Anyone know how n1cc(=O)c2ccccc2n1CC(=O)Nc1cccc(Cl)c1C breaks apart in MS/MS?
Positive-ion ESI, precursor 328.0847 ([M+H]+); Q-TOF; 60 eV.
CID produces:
M/Z:
147.056, 92.050, 119.073, 118.065, 91.055, 154.042, 77.039, 104.051, 125.016, 105.054, 89.041, 139.019
norm. int.:
100, 60, 39, 33, 21, 19, 15, 14, 10, 9, 8, 6
